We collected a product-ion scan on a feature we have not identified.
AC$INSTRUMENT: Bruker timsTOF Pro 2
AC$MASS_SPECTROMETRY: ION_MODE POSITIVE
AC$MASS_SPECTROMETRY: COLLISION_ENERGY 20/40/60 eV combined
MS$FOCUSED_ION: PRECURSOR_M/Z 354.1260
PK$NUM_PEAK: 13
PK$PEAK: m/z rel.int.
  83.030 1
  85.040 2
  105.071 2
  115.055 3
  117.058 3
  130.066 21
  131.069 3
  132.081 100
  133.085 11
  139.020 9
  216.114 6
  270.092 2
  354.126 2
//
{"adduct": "[M+Na]+", "formula": "C14H22FN3O3S", "name": "N-[2-(dimethylamino)-2-(3-fluorophenyl)ethyl]morpholine-4-sulfonamide", "smiles": "CN(C)C(CNS(=O)(=O)N1CCOCC1)c1cccc(F)c1"}
